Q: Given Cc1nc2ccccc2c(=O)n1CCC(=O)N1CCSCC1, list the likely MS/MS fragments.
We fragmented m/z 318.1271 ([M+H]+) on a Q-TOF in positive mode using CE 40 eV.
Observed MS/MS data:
- weak (<5%): 102.0380 [C4H8NS+] / 215.0822 [C12H11N2O2+]
- medium (5-30%): 87.0275 [C4H7S+] / 161.0721 [C9H9N2O+]
- strong (>30%): 130.0329 [C5H8NOS+] / 158.0641 [C7H12NOS+]
